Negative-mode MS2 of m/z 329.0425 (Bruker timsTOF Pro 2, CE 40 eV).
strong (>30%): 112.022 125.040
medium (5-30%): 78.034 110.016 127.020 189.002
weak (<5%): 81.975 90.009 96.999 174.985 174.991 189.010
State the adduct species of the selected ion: [M-H]-. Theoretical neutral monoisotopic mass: 330.0508. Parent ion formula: C13H14FN2O3S2-. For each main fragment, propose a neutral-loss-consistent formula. 189.002 C7H6FO3S-; 112.022 C5H6NS-; 90.009 C6H2O-. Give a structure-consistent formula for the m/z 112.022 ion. C5H6NS-. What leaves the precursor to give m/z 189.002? C6H8N2S. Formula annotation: C13H15FN2O3S2. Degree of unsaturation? 7. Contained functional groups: methoxy; sulfonamide; benzene ring; thiazole; aryl fluoride. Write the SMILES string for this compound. Cc1nc(CNS(=O)(=O)c2ccc(F)c(OC)c2)sc1C.
